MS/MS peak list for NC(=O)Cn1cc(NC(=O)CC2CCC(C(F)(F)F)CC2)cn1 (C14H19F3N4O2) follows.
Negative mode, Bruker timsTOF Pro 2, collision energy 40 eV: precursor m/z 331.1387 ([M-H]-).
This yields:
mass/charge: 81.0339 95.0254 108.0205 112.0508 168.0831 191.0693 208.0956 234.1116 261.1225 273.1098 288.1324 331.1394
abundance: 6 13 100 8 5 15 10 13 31 25 14 13
ann: [C5H5O-] [C4H3N2O-] [C4H2N3O-] [C4H6N3O-] [C9H11FNO-] [C9H10F3O-] [C9H13F3NO-] - - - [C13H17F3N3O-] [C14H18F3N4O2-]
